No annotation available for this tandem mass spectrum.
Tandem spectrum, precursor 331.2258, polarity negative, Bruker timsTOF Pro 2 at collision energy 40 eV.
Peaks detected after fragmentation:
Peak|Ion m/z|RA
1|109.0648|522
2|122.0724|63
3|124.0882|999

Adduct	[M-H]-
Formula	C17H28N6O
Rdbe	7
Groups	urea, pyrazole
Smiles	CCc1cc(NC(=O)NC(C)c2cn(C(C)(C)C)nc2C)n(C)n1
